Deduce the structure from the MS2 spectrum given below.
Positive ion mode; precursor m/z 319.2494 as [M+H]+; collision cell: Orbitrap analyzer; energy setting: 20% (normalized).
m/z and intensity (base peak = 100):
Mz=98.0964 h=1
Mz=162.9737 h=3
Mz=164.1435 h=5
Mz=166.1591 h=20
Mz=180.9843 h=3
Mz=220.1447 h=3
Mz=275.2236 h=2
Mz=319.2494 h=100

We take [M+H]+, so the intact neutral weighs 319.2494 - 1.0073 = 318.2421 Da.
Mass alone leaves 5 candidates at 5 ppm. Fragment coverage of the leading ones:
C18H30N4O +0.5 ppm, 82%
C15H31FN4O2 -3.1 ppm, 57%
C16H35N2O2P -4.7 ppm, 57%
Consensus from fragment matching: C18H30N4O (+0.5 ppm error, RDBE 6).
Subformula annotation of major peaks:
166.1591 C11H20N+, loss of C7H11N3O
164.1435 C11H18N+, loss of C7H13N3O
Substructure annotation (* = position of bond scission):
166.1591 *C1CCN(CC2CCCC2)CC1
164.1435 *C1CCN(CC2CCCC2)CC1
Record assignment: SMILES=COCc1nc(C)cc(NC2CCN(CC3CCCC3)CC2)n1; formula=C18H30N4O
Remember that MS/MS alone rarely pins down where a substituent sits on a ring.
